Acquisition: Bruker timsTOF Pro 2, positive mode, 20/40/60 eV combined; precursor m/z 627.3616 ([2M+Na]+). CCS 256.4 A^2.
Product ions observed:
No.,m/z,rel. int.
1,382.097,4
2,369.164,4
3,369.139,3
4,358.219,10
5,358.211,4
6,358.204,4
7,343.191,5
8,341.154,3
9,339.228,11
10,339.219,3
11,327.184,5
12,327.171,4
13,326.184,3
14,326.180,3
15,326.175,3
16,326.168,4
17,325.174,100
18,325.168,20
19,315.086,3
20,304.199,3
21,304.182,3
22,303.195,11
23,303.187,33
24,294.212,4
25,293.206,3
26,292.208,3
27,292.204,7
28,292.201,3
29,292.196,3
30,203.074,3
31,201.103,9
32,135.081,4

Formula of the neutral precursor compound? C15H22N6O. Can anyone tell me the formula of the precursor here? C30H44N12NaO2+. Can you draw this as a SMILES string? n1nc2n(c1C)CC(NC(=O)c1cc(CC(C)C)n[nH]1)CC2.
